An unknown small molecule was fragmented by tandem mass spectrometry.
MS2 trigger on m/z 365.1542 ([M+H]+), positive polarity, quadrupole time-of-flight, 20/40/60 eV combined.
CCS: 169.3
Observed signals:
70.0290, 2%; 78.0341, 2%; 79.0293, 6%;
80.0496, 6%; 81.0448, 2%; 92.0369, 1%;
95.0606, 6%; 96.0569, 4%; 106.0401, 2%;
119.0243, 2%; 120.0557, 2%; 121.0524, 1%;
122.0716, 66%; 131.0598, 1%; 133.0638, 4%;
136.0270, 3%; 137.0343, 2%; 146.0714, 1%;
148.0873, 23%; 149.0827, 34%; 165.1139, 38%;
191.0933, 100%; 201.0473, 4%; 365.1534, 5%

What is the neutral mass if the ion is [M+H]+? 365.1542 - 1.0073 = 364.1469 Da.
Of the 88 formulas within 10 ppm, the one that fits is C16H18F2N6O2 (+2.7 ppm, RDBE 10).
Assigned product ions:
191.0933 C9H11N4O+, loss of C7H8F2N2O
165.1139 C8H13N4+, loss of C8H6F2N2O2
149.0827 C7H9N4+, loss of C9H10F2N2O2
148.0873 C8H10N3+, loss of C8H9F2N3O2
122.0716 C6H8N3+, loss of C10H11F2N3O2
Interpreted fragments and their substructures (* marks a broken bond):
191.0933 *C(=O)N1CCN(c2ncccn2)CC1
165.1139 *N1CCN(c2ncccn2)CC1
148.0873 *CCN(CC*)c1ncccn1
Name: N-[2-(2,2-difluoroethoxy)pyridin-3-yl]-4-(pyrimidin-2-yl)piperazine-1-carboxamide; Formula: C16H18F2N6O2; SMILES: c1ccnc(OCC(F)F)c1NC(=O)N1CCN(c2ncccn2)CC1
